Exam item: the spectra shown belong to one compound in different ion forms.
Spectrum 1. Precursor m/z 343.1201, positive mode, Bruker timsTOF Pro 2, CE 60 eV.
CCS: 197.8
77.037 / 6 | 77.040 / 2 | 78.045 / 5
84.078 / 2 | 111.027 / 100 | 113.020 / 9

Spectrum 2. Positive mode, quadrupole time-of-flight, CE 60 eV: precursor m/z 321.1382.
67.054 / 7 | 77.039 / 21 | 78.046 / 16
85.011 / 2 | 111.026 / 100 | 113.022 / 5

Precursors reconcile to 320.1309 from 343.1201 as [M+Na]+, 320.1309 from 321.1382 as [M+H]+.
{"formula": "C15H20N4O2S", "fragments": "from the [M+Na]+ precursor, 111.027 C6H7S+, 78.045 C6H6+", "smiles": "COC(=O)c1cn(C2CCN(Cc3ccc(C)s3)CC2)nn1"}
